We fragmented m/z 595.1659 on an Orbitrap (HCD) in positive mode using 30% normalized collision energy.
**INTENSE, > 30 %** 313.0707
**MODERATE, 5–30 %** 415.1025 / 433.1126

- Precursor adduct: [M+H]+
- Formulas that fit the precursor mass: C27H30O15 (+0.3 ppm), C27H33Cl2N4O5P (+3.5 ppm), C16H35ClF3N6O8PS (-4.9 ppm); 446 CHNOPSFCl formulas within 5 ppm
- Formula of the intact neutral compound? C27H30O15
- NP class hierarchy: Shikimates and Phenylpropanoids; Flavonoids
- Which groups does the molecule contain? phenol; alcohol; glycoside; benzene ring
- Canonical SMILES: O=c1cc(-c2ccc(O)cc2)oc2c(C3OC(CO)C(O)C(O)C3OC3OC(CO)C(O)C(O)C3O)c(O)cc(O)c12
- Taxonomic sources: Cannabis sativa, Trollius ledebouri, Adonis aleppica
